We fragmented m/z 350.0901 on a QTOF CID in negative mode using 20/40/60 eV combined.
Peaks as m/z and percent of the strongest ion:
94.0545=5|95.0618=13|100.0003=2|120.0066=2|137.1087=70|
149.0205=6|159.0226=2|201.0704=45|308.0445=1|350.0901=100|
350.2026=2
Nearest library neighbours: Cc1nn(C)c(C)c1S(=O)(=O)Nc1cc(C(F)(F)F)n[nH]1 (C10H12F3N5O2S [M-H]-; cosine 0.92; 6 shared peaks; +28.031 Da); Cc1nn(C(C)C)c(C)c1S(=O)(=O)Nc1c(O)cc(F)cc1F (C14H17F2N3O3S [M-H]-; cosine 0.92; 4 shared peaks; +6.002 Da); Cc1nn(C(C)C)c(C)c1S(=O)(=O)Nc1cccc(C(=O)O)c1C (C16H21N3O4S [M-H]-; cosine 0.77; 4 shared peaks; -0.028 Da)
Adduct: [M-H]-
Monoisotopic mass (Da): 351.0977
Best-fit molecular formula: C12H16F3N5O2S
State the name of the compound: 3,5-dimethyl-1-(propan-2-yl)-N-[3-(trifluoromethyl)-1H-pyrazol-5-yl]-1H-pyrazole-4-sulfonamide
Molecular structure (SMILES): Cc1nn(C(C)C)c(C)c1S(=O)(=O)Nc1cc(C(F)(F)F)n[nH]1
